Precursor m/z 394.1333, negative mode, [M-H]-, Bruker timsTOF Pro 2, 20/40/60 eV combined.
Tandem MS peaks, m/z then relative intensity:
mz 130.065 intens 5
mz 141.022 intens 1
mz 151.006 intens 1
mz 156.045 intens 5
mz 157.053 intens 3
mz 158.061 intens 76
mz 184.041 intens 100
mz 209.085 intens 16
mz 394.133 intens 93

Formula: C22H22ClN3O2
Smiles: O=C(Cc1cc2ccccc2[nH]c1=O)Nc1cc(Cl)ccc1N1CCCCC1
Name: N-[5-chloro-2-(piperidin-1-yl)phenyl]-2-(2-oxo-1,2-dihydroquinolin-3-yl)acetamide
